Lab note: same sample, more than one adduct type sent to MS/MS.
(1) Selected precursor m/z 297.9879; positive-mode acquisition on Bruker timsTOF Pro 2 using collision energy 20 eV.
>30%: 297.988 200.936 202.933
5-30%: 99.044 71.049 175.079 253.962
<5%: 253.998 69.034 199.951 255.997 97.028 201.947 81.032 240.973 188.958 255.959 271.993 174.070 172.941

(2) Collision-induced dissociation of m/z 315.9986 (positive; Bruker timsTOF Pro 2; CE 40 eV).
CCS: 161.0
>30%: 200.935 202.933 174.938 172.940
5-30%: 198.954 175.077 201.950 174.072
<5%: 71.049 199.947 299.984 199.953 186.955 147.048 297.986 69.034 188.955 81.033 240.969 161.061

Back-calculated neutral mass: 314.9912 from 297.9879 as [M+H-H2O]+, 314.9913 from 315.9986 as [M+H]+.
1. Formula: C12H11BrFNO3
2. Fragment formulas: from the [M+H]+ precursor, 200.935 C7H3BrFO+; 174.072 C11H9FN+; 172.940 C6H3BrF+; 71.049 C4H7O+
3. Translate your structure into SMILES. O=C(NC1CC(C(=O)O)C1)c1cc(F)cc(Br)c1
